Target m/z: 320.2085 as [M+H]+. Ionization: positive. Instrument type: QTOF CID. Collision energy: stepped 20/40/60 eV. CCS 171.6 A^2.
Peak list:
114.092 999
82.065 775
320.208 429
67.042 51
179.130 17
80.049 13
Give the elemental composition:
C16H25N5O2
Which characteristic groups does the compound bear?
amide; methoxy; tertiary amine; aniline nitrogen; piperidine; pyrrolidine
What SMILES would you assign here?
COC1CC(C(=O)N2CCC(Nc3cccnn3)CC2)N(C)C1
